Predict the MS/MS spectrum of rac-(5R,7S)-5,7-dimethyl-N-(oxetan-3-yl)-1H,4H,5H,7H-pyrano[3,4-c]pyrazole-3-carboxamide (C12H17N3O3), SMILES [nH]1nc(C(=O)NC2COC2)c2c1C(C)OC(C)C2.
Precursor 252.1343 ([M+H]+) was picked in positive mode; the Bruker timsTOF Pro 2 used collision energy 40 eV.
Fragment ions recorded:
- S [over 30%]: 178.0988, 135.0580, 134.0724
- M [5 to 30%]: 179.0827, 106.0406
- W [up to 5%]: 252.1350, 208.1077, 77.0395
Ion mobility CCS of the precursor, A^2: 158.3
